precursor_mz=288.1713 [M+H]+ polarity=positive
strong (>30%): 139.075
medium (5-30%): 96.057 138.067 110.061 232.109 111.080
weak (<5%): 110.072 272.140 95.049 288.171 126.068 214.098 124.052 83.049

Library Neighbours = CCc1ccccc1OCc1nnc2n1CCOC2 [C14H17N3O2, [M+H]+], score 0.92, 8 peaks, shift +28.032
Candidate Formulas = C16H21N3O2 (+2.3 ppm), C13H25ClF3N (+4.4 ppm), C10H23F2N3O4 (-5.7 ppm), C11H21F4N3O (+6.8 ppm); 14 CHNOPSFCl formulas within 10 ppm
Formula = C16H21N3O2
Fragments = 232.109 C12H14N3O2+; 138.067 C6H8N3O+; 96.057 C4H6N3+
Smiles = n12c(nnc1COc1ccc(C(C)(C)C)cc1)COCC2
Instrument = Bruker timsTOF Pro 2
Collision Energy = 40 eV
Ccs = 176.8
